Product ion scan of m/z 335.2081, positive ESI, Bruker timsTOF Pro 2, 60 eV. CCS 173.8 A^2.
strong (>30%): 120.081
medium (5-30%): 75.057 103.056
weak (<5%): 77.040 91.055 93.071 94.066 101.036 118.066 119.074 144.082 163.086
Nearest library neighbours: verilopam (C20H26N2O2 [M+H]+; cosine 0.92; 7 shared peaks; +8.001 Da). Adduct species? [M+H]+. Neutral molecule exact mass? 334.2005. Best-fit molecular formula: C17H26N4O3. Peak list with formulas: 120.081 C8H10N+, 103.056 C8H7+, 75.057 C2H7N2O+. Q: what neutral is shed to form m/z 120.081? C9H17N3O3. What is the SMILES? CC(=O)Nc1ccc(CCNC(=O)NCC(=O)NC(C)(C)C)cc1. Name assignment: N-tert-butyl-2-({[2-(4-acetamidophenyl)ethyl]carbamoyl}amino)acetamide.
